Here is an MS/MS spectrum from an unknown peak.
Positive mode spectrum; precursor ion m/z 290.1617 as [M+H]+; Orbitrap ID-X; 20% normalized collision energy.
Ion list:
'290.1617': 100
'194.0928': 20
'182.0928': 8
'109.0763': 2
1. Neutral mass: 289.1539
2. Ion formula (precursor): C14H20N5O2+
3. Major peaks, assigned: 194.0928 C9H12N3O2+, 182.0928 C8H12N3O2+
4. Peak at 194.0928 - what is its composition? C9H12N3O2+
5. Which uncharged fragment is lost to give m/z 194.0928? C5H8N2
6. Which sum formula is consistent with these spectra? C14H19N5O2
7. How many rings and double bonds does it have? 8
8. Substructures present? ester, methoxy, pyrazole
9. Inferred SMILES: COC(=O)C1CCc2nnc(Cn3nc(C)cc3C)n2C1
